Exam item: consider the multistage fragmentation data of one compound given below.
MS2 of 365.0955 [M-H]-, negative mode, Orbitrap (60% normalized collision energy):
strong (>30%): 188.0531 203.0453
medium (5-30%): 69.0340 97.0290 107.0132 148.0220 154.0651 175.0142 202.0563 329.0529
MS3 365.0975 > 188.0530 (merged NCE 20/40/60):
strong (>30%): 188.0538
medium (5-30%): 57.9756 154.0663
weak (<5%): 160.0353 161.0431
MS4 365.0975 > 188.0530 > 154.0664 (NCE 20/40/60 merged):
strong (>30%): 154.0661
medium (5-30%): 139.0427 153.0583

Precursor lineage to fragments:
C20H17N2O3S- -(C9H7NO3)-> C11H10NS- -(H2S)-> C11H8N-
formula: C20H18N2O3S
smiles: O=C(Nc1nc(-c2ccc(C)cc2C)cs1)c1ccc2c(c1)OCCO2
